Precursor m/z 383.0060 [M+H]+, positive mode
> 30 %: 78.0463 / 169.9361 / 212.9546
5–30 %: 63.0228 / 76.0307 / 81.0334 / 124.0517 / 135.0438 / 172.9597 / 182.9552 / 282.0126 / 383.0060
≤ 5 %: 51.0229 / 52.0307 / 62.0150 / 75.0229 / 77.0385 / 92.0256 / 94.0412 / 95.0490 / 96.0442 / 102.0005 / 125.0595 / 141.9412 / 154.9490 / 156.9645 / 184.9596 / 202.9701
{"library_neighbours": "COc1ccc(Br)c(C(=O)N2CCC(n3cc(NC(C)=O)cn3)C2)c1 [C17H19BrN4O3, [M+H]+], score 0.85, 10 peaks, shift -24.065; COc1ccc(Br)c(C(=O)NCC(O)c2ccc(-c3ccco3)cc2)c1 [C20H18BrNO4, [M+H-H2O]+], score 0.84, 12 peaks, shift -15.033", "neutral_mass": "381.9987", "formula": "C15H15BrN2O3S", "fragments": "282.0126 C12H13BrNO2+; 212.9546 C8H6BrO2+; 172.9597 C6H6BrO+; 169.9361 C6H3BrO+; 135.0438 C8H7O2+; 81.0334 C5H5O+; 78.0463 C6H6+; 76.0307 C6H4+", "diagnostic_ions": "135.0438 = methylenedioxybenzyl or methoxybenzoyl, 77.0385 = phenyl", "smiles": "COc1ccc(Br)c(C(=O)N2CCC(Oc3nccs3)C2)c1", "instrument": "Orbitrap ID-X, MSn scans merged into one pseudo-MS2", "collision_energy": "merged NCE 15/20/40/60"}
